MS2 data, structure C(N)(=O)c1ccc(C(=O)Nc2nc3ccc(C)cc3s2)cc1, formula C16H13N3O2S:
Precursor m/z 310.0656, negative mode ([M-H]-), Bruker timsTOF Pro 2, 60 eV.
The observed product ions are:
mz=162.0264, I=999 | mz=134.0067, I=101 | mz=120.0458, I=83 | mz=164.0172, I=75 | mz=161.0154, I=56 | mz=177.0142, I=50 | mz=163.0102, I=49 | mz=120.0509, I=26
Ion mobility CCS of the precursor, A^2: 176.2
